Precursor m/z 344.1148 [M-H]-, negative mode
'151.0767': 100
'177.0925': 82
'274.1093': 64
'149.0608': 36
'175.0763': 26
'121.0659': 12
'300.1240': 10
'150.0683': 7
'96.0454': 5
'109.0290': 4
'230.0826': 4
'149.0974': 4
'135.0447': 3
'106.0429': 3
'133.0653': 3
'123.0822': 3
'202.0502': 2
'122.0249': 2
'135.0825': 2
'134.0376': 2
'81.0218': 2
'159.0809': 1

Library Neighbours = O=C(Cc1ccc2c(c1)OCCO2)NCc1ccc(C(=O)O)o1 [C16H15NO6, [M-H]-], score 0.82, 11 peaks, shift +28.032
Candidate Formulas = C9H21F2N7OS2 (+1.1 ppm), C18H19NO6 (+2.4 ppm), C13H28ClNO3S2 (+6.3 ppm), C10H22Cl2FN7O (-7.6 ppm); 63 CHNOPSFCl formulas within 10 ppm
Formula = C18H19NO6
Fragments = 274.1093 C15H16NO4-; 177.0925 C11H13O2-; 175.0763 C11H11O2-; 151.0767 C9H11O2-; 149.0608 C9H9O2-
Smiles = CC(C)(C(=O)NCc1ccc(C(=O)O)o1)c1ccc2c(c1)OCCO2
Instrument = Bruker timsTOF Pro 2
Collision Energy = 40 eV
Ccs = 179.7
